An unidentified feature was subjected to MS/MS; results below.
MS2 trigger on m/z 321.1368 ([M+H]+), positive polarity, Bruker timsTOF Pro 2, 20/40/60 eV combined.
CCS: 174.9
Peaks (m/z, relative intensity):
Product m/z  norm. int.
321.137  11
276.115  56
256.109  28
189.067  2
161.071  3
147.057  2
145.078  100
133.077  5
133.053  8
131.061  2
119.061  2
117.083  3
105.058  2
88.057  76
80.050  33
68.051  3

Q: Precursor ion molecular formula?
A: C15H18FN4O3+
Q: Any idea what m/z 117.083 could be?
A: C5H10FN2+
Q: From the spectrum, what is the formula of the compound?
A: C15H17FN4O3
Q: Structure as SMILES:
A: N1C(=O)CN(C(=O)CN2CC(F)CC2C(N)=O)c2ccccc21
